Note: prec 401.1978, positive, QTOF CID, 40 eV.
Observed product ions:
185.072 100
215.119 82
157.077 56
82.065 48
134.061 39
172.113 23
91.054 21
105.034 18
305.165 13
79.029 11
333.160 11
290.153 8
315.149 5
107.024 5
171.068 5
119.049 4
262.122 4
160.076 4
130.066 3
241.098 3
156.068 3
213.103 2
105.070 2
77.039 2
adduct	[M+H]+
formula	C24H24N4O2
smiles	Cc1cccc2nc(C3CCN(C(=O)c4ccc(Cn5cccn5)cc4)CC3)oc12
